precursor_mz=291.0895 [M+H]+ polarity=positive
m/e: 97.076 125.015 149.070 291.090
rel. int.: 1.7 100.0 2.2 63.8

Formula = C15H15ClN2O2
Diagnostic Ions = 125.015 = chlorobenzyl
Smiles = Cc1nn(Cc2ccccc2Cl)c(C)c1C=CC(=O)O
Instrument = Orbitrap ID-X
Collision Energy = NCE 20%
